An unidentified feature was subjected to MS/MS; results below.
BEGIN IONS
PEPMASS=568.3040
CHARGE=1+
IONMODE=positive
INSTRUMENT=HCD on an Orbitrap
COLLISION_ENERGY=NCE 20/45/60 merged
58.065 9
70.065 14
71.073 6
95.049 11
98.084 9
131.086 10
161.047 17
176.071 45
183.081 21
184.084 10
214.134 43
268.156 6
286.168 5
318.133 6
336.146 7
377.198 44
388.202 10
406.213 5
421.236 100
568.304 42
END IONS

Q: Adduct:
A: [M+H]+
Q: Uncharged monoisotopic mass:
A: 567.2958
Q: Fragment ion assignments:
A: 421.236 C23H29N6O2+; 161.047 C9H7NO2+; 70.065 C4H8N+
Q: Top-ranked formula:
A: C32H37N7O3
Q: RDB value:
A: 18
Q: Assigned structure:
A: CN1CCN(c2ccc(Nc3cc(N(C(=O)Nc4c(C)cccc4C)c4ccc(OC)cc4OC)ncn3)cc2)CC1
Q: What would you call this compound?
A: HG-9-91-01
